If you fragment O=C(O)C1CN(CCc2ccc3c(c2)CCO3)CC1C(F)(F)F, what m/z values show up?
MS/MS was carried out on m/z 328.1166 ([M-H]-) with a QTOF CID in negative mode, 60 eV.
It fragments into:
over 30%: m/z 96.025
5 to 30%: m/z 85.009 116.029 116.033 132.058 [C9H8O-]
up to 5%: m/z 170.061 [C11H8NO-]
Collision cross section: 192.5
